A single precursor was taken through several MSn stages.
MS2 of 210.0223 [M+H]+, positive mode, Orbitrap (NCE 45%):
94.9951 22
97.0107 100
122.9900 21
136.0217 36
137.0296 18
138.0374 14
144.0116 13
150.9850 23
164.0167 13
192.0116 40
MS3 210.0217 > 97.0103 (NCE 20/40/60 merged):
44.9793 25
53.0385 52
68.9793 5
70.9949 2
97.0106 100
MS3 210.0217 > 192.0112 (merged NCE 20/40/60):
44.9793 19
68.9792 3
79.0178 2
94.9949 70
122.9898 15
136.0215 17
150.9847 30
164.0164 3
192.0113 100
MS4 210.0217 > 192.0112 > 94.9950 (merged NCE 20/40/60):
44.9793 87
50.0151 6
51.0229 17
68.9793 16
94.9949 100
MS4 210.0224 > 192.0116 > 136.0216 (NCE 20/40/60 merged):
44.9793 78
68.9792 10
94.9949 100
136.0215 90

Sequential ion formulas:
C9H8NO3S+ -(H2O)-> C9H6NO2S+ -(C2O2)-> C7H6NS+
What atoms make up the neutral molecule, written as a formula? C9H7NO3S. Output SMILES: Cc1nc(-c2cc(C(=O)O)co2)cs1.
